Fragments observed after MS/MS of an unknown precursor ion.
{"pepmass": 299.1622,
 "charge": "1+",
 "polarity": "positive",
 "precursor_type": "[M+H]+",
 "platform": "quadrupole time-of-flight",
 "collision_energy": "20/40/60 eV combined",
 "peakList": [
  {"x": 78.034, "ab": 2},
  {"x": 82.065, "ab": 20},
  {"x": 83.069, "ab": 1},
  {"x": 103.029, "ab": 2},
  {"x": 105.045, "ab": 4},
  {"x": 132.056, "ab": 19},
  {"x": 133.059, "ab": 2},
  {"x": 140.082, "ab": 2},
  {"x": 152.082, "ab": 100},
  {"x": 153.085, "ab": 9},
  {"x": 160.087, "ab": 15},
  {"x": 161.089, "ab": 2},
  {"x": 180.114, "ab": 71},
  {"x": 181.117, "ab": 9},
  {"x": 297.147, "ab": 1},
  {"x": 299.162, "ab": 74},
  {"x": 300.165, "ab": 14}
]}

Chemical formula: C15H18N6O
Canonical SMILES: c1ccnc(NCCCn2nc3n(c2=O)CCCC3)c1C#N
Which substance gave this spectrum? 2-[(3-{3-oxo-2H,3H,5H,6H,7H,8H-[1,2,4]triazolo[4,3-a]pyridin-2-yl}propyl)amino]pyridine-3-carbonitrile
